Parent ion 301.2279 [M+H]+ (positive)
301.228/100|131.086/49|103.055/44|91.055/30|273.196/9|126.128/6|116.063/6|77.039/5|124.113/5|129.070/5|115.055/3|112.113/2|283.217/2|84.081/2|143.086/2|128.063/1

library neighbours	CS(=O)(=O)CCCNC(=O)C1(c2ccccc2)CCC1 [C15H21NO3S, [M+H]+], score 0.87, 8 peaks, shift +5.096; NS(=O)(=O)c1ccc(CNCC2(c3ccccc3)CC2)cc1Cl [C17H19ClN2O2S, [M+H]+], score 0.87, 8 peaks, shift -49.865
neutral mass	300.2202
formula	C19H28N2O
precursor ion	C19H29N2O+
fragments	273.196 C17H25N2O+; 131.086 C10H11+; 126.128 C8H16N+; 124.113 C8H14N+; 116.063 C9H8+; 103.055 C8H7+; 91.055 C7H7+; 77.039 C6H5+
smiles	CCCN1CCC(CNC(=O)C2(c3ccccc3)CCC2)C1
name	1-phenyl-N-[(1-propylpyrrolidin-3-yl)methyl]cyclobutane-1-carboxamide
instrument	Bruker timsTOF Pro 2
collision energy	stepped 20/40/60 eV
ccs	173.5
